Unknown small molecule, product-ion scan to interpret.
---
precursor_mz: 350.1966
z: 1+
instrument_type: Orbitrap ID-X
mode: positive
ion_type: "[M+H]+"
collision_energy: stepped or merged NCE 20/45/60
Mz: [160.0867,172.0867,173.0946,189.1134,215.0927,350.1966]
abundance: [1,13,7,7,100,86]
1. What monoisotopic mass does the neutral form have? 349.1903
2. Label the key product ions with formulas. 215.0927 C11H11N4O+; 189.1134 C10H13N4+; 173.0946 C10H11N3+; 172.0867 C10H10N3+
3. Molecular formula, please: C20H23N5O
4. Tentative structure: c1cncc(-c2cc(CNC(=O)NCCCc3ccccc3)n(C)n2)c1
